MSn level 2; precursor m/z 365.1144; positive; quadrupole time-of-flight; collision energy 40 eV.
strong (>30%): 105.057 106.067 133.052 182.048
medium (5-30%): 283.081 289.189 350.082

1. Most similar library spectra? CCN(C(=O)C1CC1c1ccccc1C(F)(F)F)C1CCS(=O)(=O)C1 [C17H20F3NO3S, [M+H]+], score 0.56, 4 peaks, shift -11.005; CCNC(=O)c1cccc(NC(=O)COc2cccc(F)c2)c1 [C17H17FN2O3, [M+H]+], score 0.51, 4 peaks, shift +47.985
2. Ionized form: [M+H]+
3. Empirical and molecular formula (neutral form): C15H19F3N2O3S
4. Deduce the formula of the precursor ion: C15H20F3N2O3S+
5. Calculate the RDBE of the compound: 6
6. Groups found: amide; aniline nitrogen; sulfonamide; benzene ring; piperidine; trifluoromethyl
7. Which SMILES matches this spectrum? Cc1ccc(C(=O)N2CCC(C(F)(F)F)CC2)cc1NS(C)(=O)=O
